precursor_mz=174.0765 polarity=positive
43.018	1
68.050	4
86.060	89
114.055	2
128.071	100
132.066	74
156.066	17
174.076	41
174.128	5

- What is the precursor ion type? [M+H]+
- Proposed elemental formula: C7H11NO4
- SMILES: CC(=O)N1CC(O)CC1C(=O)O
- Instrument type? Orbitrap ID-X
- Which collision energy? NCE 15
